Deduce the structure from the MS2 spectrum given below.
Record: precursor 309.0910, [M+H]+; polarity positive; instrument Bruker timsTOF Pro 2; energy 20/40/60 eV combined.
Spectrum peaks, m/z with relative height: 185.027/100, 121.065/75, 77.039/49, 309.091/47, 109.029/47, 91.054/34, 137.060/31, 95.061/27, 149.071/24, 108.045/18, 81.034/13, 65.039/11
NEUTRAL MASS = 308.0831
PRECURSOR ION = C14H17N2O4S+
FRAGMENTS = 185.027 C8H9O3S+, 121.065 C8H9O+, 77.039 C6H5+
DIAGNOSTIC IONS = 77.039 = phenyl
FORMULA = C14H16N2O4S
RDBE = 8
GROUPS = aniline nitrogen, sulfonamide, benzene ring
SMILES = CCOc1ccc(S(=O)(=O)Nc2nocc2C2CC2)cc1
NAME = N-(4-cyclopropyl-1,2-oxazol-3-yl)-4-ethoxybenzene-1-sulfonamide
